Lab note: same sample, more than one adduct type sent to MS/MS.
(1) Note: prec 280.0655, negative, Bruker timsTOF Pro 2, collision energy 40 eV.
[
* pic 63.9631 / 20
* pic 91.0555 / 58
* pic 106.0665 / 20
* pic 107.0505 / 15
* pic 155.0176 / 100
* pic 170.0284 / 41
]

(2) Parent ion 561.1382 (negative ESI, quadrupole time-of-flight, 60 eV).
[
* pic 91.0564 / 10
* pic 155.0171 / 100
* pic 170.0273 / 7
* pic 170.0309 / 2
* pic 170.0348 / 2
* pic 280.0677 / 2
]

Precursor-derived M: 281.0728 from 280.0655 as [M-H]-, 281.0727 from 561.1382 as [2M-H]-.
1. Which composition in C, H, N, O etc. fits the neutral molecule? C13H15NO4S
2. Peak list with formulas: from the [2M-H]- precursor, 170.0273 C7H8NO2S-; 155.0171 C7H7O2S-; 91.0564 C7H7-
3. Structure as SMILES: C#CCCC(NS(=O)(=O)c1ccc(C)cc1)C(=O)O
